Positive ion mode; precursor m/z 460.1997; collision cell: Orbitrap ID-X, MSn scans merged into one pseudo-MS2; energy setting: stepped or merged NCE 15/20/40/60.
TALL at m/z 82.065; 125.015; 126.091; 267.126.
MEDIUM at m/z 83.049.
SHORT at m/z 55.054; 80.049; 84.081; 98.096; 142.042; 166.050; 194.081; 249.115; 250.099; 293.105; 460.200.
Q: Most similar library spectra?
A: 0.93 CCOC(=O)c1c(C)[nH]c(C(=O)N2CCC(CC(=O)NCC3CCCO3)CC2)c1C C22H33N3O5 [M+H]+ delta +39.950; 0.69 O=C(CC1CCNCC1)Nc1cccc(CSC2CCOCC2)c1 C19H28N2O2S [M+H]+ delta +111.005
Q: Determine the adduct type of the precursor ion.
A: [M+H]+
Q: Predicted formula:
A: C24H30ClN3O4
Q: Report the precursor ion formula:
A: C24H31ClN3O4+
Q: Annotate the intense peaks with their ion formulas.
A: 267.126 C14H20ClN2O+, 126.091 C7H12NO+, 82.065 C5H8N+
Q: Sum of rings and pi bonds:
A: 11
Q: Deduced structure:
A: CCOC(=O)c1c(C)[nH]c(C(=O)N2CCC(CC(=O)NCc3ccccc3Cl)CC2)c1C
